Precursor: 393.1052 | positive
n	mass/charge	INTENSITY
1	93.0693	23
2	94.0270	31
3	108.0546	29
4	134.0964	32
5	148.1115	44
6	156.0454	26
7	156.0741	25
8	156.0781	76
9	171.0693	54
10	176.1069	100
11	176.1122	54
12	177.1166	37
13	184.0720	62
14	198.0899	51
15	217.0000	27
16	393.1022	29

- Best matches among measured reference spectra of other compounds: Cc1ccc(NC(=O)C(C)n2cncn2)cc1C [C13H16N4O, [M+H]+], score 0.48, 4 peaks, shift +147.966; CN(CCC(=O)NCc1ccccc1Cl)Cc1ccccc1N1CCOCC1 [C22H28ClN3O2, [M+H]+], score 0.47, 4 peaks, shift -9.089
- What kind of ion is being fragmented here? [M+Na]+
- Formula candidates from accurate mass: C20H19FN2O2S (+2.3 ppm), C9H16F6N6O3 (-7.6 ppm), C11H20ClF5N4O2 (-9.5 ppm); 124 CHNOPSFCl formulas within 10 ppm
- MolecularFormula: C20H19FN2O2S
- Assign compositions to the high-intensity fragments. 184.0720 C10H11NNaO+, 176.1069 C11H14NO+, 156.0781 C9H11NNa+, 148.1115 C10H14N+, 134.0964 C9H12N+, 94.0270 C3H5NNaO+, 93.0693 C7H9+
- What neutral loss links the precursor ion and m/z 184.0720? C10H8FNOS
- What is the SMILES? CCN(C(=O)Cn1c(-c2ccccc2F)csc1=O)c1ccccc1C
- Instrument: Bruker timsTOF Pro 2
- Energy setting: 40 eV
- CCS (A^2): 191.8
